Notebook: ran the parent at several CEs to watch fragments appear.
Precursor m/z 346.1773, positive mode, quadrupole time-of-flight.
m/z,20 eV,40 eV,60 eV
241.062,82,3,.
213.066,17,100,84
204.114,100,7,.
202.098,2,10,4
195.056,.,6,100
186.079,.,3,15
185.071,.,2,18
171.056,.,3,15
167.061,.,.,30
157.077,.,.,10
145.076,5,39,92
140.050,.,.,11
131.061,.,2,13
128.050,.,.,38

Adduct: [M+H]+
Formula: C18H23N3O4
Smiles: CNC(=O)Cn1ccc2ccc(NC(=O)C(C(=O)O)C(C)(C)C)cc21
